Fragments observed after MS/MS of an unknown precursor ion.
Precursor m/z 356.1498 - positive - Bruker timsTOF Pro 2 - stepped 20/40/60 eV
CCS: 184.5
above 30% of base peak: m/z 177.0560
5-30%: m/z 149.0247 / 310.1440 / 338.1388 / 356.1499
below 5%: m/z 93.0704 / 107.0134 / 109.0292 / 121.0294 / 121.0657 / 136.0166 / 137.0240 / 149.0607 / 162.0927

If [M+H]+ is correct, the neutral compound is 356.1498 - 1.0073 = 355.1425 Da.
Tolerance 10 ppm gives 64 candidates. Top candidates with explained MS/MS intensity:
C13H21N7O3S -0.4 ppm, 100%
C20H21NO5 +1.6 ppm, 100%
C17H22FNO6 -1.7 ppm, 100%
C15H22ClN5O3 +4.0 ppm, 100%
C14H22N5O4P +4.5 ppm, 100%
Rather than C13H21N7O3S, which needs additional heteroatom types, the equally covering C20H21NO5 is selected (+1.6 ppm, RDBE 11).
Top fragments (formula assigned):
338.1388 C20H20NO4+, loss of water (H2O)
310.1440 C19H20NO3+, loss of formic acid (or H2O + CO) (CH2O2)
177.0560 C10H9O3+, loss of C10H13NO2
149.0247 C8H5O3+, loss of C12H17NO2
137.0240 C7H5O3+, loss of C13H17NO2
121.0294 C7H5O2+, loss of C13H17NO3
Give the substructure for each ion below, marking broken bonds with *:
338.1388 *C(=O)C(C)(CNC(=O)c1ccc2c(c1)OCCCO2)c1ccccc1
310.1440 *C(C)(CNC(=O)c1ccc2c(c1)OCCCO2)c1ccccc1
177.0560 *C(=O)c1ccc2c(c1)OCCCO2
Match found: C20H21NO5 / CC(CNC(=O)c1ccc2c(c1)OCCCO2)(C(=O)O)c1ccccc1
